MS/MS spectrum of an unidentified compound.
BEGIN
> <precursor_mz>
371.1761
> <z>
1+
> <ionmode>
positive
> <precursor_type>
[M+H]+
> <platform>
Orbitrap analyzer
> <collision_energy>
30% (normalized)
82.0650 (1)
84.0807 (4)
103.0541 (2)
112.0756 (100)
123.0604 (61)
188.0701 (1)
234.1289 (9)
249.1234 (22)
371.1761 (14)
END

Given [M+H]+, one obtains M = 371.1761 - 1.0073 = 370.1688 Da.
37 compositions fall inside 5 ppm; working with C21H23FN2O3 (-1.2 ppm; RDBE 11).
The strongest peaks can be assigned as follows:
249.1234 C13H17N2O3+, loss of C8H7F
234.1289 C14H17FNO+, loss of C7H7NO2
123.0604 C8H8F+, loss of C13H16N2O3
112.0756 C6H10NO+, loss of C15H14FNO2
84.0807 C5H10N+, loss of C16H14FNO3; tetrahydropyridinium (piperidine type)
Substructure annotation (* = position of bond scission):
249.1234 *N1CCC(C(=O)Nc2ccc3c(c2)OCO3)CC1
234.1289 *C(=O)C1CCN(C(C)c2ccccc2F)CC1
123.0604 *C(C)c1ccccc1F
112.0756 *C(=O)C1CCN(*)CC1
Structure: CC(c1ccccc1F)N1CCC(C(=O)Nc2ccc3c(c2)OCO3)CC1 (C21H23FN2O3).
Closely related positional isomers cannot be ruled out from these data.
